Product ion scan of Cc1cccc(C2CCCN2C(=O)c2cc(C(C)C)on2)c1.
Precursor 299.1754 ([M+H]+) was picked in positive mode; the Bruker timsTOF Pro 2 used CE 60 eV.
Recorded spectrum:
77.039;16 <C6H5+>
79.054;16 <C6H7+>
91.054;25 <C7H7+>
103.055;15 <C8H7+>
105.070;100 <C8H9+>
115.055;49 <C9H7+>
117.070;17 <C9H9+>
128.063;26 <C10H8+>
129.070;50 <C10H9+>
130.078;45 <C10H10+>
138.056;29 <C7H8NO2+>
